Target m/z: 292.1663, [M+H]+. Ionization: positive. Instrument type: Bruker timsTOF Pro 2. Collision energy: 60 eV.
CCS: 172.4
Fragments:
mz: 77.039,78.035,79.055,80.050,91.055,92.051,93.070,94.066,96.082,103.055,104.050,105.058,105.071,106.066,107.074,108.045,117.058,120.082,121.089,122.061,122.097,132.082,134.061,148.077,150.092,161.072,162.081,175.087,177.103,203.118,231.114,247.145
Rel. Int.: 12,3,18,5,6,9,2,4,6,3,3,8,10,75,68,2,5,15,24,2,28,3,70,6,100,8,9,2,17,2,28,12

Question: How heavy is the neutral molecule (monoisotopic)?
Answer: 291.1583
Question: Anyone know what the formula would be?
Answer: C15H21N3O3
Question: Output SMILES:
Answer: CC(C)c1ccc(C(=O)N2CCC(O)(C(N)=O)CC2)cn1
